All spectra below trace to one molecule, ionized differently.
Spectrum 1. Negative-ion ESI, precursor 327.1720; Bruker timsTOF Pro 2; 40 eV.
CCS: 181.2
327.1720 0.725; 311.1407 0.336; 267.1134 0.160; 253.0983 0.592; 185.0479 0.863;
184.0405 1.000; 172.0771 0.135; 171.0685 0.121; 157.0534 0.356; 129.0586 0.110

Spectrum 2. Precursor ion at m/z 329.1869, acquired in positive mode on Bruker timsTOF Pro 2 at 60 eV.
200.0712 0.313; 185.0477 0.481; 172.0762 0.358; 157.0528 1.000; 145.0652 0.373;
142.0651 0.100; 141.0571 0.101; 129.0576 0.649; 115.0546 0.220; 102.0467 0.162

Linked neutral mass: 328.1793 from 327.1720 as [M-H]-; 328.1796 from 329.1869 as [M+H]+
- Formula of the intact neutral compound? C19H24N2O3
- Product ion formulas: from the [M-H]- precursor, 311.1407 C18H19N2O3-; 253.0983 C15H13N2O2-; 185.0479 C11H7NO2-; 184.0405 C11H6NO2-; 157.0534 C10H7NO-
- Tentative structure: c1cc(OC)cc(-c2c[nH]cc2C(=O)N2CC(C)OC(C)(C)C2)c1
